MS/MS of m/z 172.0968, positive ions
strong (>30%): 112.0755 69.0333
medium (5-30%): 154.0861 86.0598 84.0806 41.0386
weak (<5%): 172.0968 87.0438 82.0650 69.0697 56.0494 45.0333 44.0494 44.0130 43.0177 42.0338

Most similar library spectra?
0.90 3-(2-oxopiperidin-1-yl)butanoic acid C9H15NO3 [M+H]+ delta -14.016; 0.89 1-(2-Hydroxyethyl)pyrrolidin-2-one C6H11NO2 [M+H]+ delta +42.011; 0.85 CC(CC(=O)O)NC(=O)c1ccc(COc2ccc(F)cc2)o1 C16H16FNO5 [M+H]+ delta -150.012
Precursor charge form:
[M+H]+
Formula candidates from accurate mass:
C8H13NO3 (-0.1 ppm)
Composition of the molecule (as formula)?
C8H13NO3
Label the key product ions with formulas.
154.0861 C8H12NO2+; 112.0755 C6H10NO+; 84.0806 C5H10N+; 69.0333 C4H5O+; 41.0386 C3H5+
Loss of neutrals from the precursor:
H2O (water) to 154.0861; C2H4O2 (acetic acid) to 112.0755
Write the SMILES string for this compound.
CC(CC(=O)O)N1CCCC1=O
Instrument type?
Orbitrap ID-X, MSn scans merged into one pseudo-MS2
CE:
NCE 15/20/30/40/60 merged
